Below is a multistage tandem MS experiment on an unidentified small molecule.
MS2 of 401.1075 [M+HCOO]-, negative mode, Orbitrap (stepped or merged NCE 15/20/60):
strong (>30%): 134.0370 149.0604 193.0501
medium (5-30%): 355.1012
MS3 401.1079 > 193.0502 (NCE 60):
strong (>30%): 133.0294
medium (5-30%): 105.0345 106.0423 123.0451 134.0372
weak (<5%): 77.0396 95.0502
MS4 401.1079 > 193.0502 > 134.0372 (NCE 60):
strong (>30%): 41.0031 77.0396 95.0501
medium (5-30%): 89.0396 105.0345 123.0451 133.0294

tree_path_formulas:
C17H21O11- -(C7H12O7)-> C10H9O4- -(C2H3O2)-> C8H6O2-
FORMULA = C16H20O9
CLASS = Organooxygen compounds / Carbohydrates and carbohydrate conjugates
SMILES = COc1ccc(C=CC(=O)O)c(OC2OC(CO)C(O)C(O)C2O)c1
MAIN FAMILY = Asteraceae
